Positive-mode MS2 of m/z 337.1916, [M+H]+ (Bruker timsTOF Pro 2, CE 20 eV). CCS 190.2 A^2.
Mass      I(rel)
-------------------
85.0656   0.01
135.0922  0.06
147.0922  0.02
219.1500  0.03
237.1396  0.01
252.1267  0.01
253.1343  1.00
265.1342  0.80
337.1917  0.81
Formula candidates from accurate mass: C21H24N2O2 (+1.6 ppm), C19H29O3P (-3.3 ppm), C18H28ClF3 (+3.5 ppm), C13H29ClN6S (-5.9 ppm); 31 CHNOPSFCl formulas within 10 ppm
Top-ranked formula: C21H24N2O2
Give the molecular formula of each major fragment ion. 265.1342 C17H17N2O+, 253.1343 C16H17N2O+, 219.1500 C13H19N2O+, 135.0922 C8H11N2+
Compound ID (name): 1-{6-[(oxan-4-yl)amino]-2,3-dihydro-1H-indol-1-yl}-2-phenylethan-1-one
Write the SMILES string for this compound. O=C(Cc1ccccc1)N1CCc2ccc(NC3CCOCC3)cc21
